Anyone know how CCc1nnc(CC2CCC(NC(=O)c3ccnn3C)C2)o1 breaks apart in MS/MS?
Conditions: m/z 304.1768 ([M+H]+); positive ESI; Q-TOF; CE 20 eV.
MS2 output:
83.0608/3 C4H7N2+, 109.0400/14 C5H5N2O+, 113.0713/3 C5H9N2O+, 126.0664/3 C5H8N3O+, 126.0919/5 C7H12NO+, 179.1184/80 C10H15N2O+, 222.1247/20 C11H16N3O2+, 304.1773/100 C15H22N5O2+
Collision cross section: 174.9
